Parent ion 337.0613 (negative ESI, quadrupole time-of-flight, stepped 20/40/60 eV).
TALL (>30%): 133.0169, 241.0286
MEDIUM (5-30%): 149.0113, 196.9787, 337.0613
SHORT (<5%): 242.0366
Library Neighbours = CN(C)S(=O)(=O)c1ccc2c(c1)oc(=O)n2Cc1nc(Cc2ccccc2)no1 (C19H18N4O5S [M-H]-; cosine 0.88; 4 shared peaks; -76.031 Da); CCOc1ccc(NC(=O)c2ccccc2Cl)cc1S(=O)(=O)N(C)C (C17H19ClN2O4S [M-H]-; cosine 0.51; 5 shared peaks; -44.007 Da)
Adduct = [M-H]-
Formula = C13H14N4O5S
Precursor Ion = C13H13N4O5S-
Fragments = 241.0286 C9H9N2O4S-
Smiles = n1(Cc2nc(C)no2)c(=O)oc2cc(S(=O)(=O)N(C)C)ccc21
